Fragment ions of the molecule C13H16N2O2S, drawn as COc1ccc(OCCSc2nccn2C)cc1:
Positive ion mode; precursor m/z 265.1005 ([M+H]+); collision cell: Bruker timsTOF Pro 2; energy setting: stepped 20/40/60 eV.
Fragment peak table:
265.1011 <1.00>
237.0694 <0.11>
151.0759 <0.11>
141.0486 <0.26>
123.0446 <0.46>
119.0495 <0.09>
114.0249 <0.95>
113.0171 <0.63>
95.0493 <0.16>
91.0543 <0.20>
77.0386 <0.16>
71.9903 <0.15>
Collision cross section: 159.9
